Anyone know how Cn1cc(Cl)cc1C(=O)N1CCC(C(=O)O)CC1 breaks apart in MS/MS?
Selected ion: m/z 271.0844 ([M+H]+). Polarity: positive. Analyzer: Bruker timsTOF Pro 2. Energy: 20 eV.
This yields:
84.0810 [2](C5H10N+) 112.0762 [6](C6H10NO+) 128.0711 [4](C6H10NO2+) 142.0057 [100](C6H5ClNO+) 156.0659 [9](C7H10NO3+) 271.0847 [7](C12H16ClN2O3+)
CCS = 160.9
